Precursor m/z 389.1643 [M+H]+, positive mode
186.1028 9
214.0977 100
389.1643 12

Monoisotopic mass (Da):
388.1569
Formulas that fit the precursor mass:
C19H24N4O3S (+0.3 ppm), C12H24N10OS2 (-1.5 ppm), C16H22F6N2O2 (-3.9 ppm), C17H29N2O4PS (-4.0 ppm); 55 CHNOPSFCl formulas within 5 ppm
Determine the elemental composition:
C19H24N4O3S
What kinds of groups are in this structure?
amide, sulfone, nitrile, pyridine, piperidine
Can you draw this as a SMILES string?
N#Cc1ccc(N2CCC(C(=O)N(C3CC3)C3CCS(=O)(=O)C3)CC2)nc1
Which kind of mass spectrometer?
Orbitrap ID-X
CE:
20% (normalized)
